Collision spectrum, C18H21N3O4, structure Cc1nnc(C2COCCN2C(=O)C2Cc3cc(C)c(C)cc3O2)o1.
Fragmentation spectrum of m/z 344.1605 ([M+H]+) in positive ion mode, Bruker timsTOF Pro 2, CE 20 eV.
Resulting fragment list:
Dominant (30-100%): 86.060,147.081,170.093. Intermediate (5-30%): 85.040,260.128,344.160. Minor (0-5%): 119.087.
